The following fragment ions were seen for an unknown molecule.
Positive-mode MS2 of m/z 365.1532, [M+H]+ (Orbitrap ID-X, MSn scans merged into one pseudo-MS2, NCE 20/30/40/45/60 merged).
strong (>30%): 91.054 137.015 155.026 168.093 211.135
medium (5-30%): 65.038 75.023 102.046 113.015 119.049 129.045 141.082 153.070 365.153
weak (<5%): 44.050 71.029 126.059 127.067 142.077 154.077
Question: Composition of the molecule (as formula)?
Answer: C18H22ClFN4O
Question: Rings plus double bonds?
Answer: 9
Question: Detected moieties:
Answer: alcohol; tertiary amine; benzene ring; piperazine; pyrimidine; aryl fluoride; aryl chloride
Question: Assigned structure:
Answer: CCc1ncnc(N2CCN(C(CO)c3ccc(Cl)cc3)CC2)c1F
